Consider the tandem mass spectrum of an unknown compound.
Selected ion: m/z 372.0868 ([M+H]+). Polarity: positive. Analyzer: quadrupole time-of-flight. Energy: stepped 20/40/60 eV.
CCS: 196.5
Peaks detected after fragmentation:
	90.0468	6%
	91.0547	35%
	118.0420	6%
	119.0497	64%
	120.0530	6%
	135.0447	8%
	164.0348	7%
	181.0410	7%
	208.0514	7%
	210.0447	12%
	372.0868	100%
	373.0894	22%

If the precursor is [M+H]+, then M = 372.0868 - 1.0073 = 371.0795 Da.
Of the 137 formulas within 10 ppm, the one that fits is C17H14ClN5O3 (+2.7 ppm, RDBE 13).
The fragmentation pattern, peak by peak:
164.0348 C8H6NO3+, loss of C9H9ClN4
119.0497 C8H7O+, loss of C9H8ClN5O2
91.0547 C7H7+, loss of C10H8ClN5O3
90.0468 C7H6+, loss of C10H9ClN5O3
Fragment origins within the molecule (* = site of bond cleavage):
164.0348 *C(=O)c1cc([N+](=O)[O-])ccc1C
119.0497 *C(=O)c1cc(*)ccc1C
91.0547 *c1ccc(C)c(*)c1
90.0468 *c1ccc(C)c(*)c1
Answer: C17H14ClN5O3, Cc1nc(-c2ccc(NC(=O)c3cc([N+](=O)[O-])ccc3C)cc2Cl)n[nH]1
